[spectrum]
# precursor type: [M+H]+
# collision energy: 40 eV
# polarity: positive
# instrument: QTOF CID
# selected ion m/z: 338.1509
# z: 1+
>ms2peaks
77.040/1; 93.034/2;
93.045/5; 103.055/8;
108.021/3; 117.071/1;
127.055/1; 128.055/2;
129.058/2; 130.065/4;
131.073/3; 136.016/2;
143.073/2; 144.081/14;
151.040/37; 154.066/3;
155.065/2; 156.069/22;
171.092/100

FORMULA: C19H19N3O3
SMILES: COc1ccc(O)cc1C(=O)NC(C)c1ccccc1-n1cccn1
